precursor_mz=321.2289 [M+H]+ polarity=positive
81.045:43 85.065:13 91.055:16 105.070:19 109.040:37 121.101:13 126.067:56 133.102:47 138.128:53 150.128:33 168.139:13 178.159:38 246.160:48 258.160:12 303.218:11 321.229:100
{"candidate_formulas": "C10H28N10S (-0.9 ppm), C17H28N4O2 (+1.2 ppm), C16H32O6 (+5.4 ppm); 13 CHNOPSFCl formulas within 10 ppm", "formula": "C17H28N4O2", "fragments": "246.160 C14H20N3O+, 138.128 C9H16N+, 126.067 C5H8N3O+", "rdbe": "6", "groups": "amide, alcohol, tertiary amine, pyrazole", "smiles": "CCN1CC2(CC(O)C(NC(=O)Cc3ccn[nH]3)C2)C1C(C)C", "name": "N-[(6R,7R)-2-ethyl-7-hydroxy-1-(propan-2-yl)-2-azaspiro[3.4]octan-6-yl]-2-(1H-pyrazol-5-yl)acetamide", "instrument": "Bruker timsTOF Pro 2", "collision_energy": "stepped 20/40/60 eV", "ccs": "181.9"}
